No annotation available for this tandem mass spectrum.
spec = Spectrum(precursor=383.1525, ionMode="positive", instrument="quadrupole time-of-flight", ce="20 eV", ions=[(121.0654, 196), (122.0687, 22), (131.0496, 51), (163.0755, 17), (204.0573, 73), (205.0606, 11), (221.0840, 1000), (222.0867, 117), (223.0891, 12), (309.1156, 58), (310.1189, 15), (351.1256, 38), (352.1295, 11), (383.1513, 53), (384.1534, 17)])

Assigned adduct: [M+H]+. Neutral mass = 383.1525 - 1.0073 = 382.1452 Da.
formula_candidates=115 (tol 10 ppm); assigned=C20H19FN4O3; error=+2.9 ppm; rdbe=13
My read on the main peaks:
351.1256 C19H16FN4O2+, loss of methanol (CH4O)
309.1156 C17H14FN4O+, loss of C3H6O2
221.0840 C10H10FN4O+, loss of C10H10O2
204.0573 C10H7FN3O+, loss of C10H13NO2
131.0496 C9H7O+, loss of C11H13FN4O2
121.0654 C8H9O+, loss of C12H11FN4O2
This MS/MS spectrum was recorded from COC(=O)CC(NC(=O)c1nc(C)n(-c2ccc(F)cc2)n1)c1ccccc1, which has the formula C20H19FN4O3.
